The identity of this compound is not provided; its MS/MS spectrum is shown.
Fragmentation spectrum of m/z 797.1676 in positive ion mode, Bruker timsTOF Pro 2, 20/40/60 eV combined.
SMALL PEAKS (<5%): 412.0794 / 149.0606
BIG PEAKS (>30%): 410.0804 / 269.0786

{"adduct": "[2M+Na]+", "formula": "C18H17N3O5S", "smiles": "n1c(OC(=O)c2ccccc2OCC)cc(N)n1S(=O)(=O)c1ccccc1"}
